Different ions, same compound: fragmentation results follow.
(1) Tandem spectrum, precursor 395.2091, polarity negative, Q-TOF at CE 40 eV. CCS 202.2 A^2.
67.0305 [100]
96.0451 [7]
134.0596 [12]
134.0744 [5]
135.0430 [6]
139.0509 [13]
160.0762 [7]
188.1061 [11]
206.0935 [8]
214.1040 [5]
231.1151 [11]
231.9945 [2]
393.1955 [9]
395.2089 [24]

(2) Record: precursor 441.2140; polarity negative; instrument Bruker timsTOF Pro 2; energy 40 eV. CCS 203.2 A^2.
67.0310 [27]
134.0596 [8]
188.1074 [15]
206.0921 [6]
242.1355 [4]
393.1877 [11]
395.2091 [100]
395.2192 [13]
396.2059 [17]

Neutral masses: 396.2164 from 395.2091 as [M-H]-; 396.2158 from 441.2140 as [M+HCOO]-.
{"formula": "C22H28N4O3", "fragments": "from the [M-H]- precursor, 231.1151 C13H15N2O2-, 206.0935 C10H12N3O2-, 139.0509 C6H7N2O2-, 134.0596 C8H8NO-, 67.0305 C3H3N2-", "smiles": "Cc1cccc(C(=O)N2CCCC2C(=O)NC2CC(Cn3cccn3)CC2O)c1"}
